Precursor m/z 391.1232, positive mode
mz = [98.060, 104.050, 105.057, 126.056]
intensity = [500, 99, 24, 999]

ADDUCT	[M+H]+
NEUTRAL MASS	390.1150
FORMULA	C21H18N4O2S
SMILES	S(CCN1C(=O)CCC1=O)c1nnc(-c2ccccc2)c(-c2ccccc2)n1
INSTRUMENT	Bruker timsTOF Pro 2
COLLISION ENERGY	60 eV
CCS	195.2
